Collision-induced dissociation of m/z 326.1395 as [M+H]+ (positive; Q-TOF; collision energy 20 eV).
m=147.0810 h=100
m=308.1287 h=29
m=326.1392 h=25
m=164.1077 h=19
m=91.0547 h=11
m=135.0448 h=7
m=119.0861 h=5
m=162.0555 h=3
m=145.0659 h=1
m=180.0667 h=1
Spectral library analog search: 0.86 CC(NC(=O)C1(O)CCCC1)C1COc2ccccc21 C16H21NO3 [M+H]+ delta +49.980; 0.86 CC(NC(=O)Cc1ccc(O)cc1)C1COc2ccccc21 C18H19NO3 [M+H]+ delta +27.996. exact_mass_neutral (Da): 325.1314. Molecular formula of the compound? C19H19NO4. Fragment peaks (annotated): 308.1287 C19H18NO3+, 164.1077 C10H14NO+, 147.0810 C10H11O+. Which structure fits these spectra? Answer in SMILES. CC(NC(=O)Cc1cccc(C(=O)O)c1)C1COc2ccccc21.
